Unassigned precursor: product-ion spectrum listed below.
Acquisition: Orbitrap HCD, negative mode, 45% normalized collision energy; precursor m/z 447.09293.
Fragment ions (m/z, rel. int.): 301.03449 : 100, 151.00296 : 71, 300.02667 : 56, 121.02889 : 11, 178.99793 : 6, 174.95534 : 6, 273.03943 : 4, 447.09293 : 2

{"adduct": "[M-H]-", "formula": "C21H20O11", "smiles": "CC1OC(Oc2cc(O)c3c(=O)c(O)c(-c4ccc(O)c(O)c4)oc3c2)C(O)C(O)C1O", "name": "Vincetoxicoside B"}
